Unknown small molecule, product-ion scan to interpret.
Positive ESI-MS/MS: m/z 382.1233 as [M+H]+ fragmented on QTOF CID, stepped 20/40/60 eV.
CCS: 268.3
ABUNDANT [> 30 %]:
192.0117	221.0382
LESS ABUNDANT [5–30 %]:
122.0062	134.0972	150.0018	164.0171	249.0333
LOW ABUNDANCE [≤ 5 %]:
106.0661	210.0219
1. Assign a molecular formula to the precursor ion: C20H20N3O3S+
2. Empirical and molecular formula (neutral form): C20H19N3O3S
3. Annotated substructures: amide, benzene ring, thiophene
4. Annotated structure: Cc1oc(-c2cccs2)nc1C(=O)NCC(=O)N1CCCc2ccccc21
